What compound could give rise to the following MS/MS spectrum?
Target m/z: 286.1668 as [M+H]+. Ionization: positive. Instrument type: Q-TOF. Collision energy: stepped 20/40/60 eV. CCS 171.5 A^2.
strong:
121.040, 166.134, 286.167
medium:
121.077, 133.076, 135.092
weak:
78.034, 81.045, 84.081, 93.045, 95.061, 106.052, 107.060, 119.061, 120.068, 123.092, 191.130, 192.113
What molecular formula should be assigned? C15H19N5O. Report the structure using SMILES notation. CN(CC1CCc2nccn2C1)C(=O)Nc1ccncc1.
